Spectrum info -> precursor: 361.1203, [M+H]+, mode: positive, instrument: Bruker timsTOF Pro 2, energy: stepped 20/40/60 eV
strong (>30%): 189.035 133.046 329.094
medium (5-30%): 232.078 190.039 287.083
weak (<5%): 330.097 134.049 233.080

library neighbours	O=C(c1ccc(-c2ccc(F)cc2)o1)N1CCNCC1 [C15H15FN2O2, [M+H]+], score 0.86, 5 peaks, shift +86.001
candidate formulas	C18H17FN2O5 (+2.4 ppm), C14H16N8O2S (+3.7 ppm), C15H21ClF4O3 (+4.1 ppm), C13H15F3N6O3 (-7.6 ppm), C14H19F2N4O3P (-9.1 ppm); 109 CHNOPSFCl formulas within 10 ppm
formula	C18H17FN2O5
neutral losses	CH4O (methanol) to 329.094
rdbe	11
smiles	COC(=O)CC1C(=O)NCCN1C(=O)c1ccc(-c2ccc(F)cc2)o1
